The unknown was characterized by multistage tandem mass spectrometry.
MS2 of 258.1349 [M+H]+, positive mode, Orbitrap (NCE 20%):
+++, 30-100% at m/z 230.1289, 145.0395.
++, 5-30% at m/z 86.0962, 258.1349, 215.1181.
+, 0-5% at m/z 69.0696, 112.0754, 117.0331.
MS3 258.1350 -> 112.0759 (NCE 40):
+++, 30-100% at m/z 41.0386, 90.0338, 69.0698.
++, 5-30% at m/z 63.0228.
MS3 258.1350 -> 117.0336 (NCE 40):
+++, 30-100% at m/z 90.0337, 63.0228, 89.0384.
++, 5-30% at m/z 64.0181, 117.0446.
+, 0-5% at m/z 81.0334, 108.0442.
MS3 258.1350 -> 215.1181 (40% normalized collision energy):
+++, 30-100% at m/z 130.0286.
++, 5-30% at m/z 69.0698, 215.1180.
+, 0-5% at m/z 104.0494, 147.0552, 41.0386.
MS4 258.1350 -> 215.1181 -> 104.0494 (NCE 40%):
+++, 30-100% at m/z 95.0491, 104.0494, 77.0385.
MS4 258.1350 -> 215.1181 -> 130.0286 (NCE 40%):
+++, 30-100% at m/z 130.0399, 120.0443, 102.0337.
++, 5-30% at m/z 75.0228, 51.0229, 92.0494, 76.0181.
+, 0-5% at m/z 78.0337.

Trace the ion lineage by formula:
C13H16N5O+ -(C7H6N4)-> C6H10NO+
C13H16N5O+ -(C5H11N5)-> C8H5O+
1. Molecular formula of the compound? C13H15N5O
2. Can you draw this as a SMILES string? CC1CCCN1C(=O)c1ccc(-c2nn[nH]n2)cc1
